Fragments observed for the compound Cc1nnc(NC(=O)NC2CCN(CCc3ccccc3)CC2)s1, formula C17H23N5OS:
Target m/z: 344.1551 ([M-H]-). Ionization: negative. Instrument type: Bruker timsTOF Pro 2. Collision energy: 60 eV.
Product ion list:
114.014/100 "C3H4N3S-"
80.024/4
72.987/95
71.992/10
CCS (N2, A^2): 199.3
